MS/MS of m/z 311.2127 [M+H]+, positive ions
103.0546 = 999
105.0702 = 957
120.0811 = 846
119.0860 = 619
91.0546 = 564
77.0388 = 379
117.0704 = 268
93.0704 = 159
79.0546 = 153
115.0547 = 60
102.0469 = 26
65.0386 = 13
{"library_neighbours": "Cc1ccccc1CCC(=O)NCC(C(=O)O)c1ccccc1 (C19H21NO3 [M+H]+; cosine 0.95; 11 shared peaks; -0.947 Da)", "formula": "C20H26N2O", "fragments": "120.0811 C8H10N+, 119.0860 C9H11+, 105.0702 C8H9+, 103.0546 C8H7+, 91.0546 C7H7+", "diagnostic_ions": "91.0546 = benzyl/tropylium, 77.0388 = phenyl", "smiles": "c1cc(C)cc(CCC(=O)NCC(c2ccccc2)N(C)C)c1", "name": "N-[2-(dimethylamino)-2-phenylethyl]-3-(3-methylphenyl)propanamide", "instrument": "Bruker timsTOF Pro 2", "collision_energy": "60 eV", "ccs": "174.8"}
